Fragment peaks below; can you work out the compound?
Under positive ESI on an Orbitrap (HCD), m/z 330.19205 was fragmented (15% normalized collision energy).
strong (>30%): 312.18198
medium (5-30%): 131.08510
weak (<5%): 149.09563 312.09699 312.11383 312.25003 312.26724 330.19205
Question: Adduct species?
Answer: [M+H]+
Question: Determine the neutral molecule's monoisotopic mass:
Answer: 329.1852
Question: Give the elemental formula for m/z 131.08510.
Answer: C10H11+
Question: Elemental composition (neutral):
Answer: C17H23N5O2
Question: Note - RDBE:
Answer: 9
Question: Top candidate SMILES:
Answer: Cc1nc2n(n1)CCN(C(=O)NCc1ccc(C(C)(C)O)cc1)C2
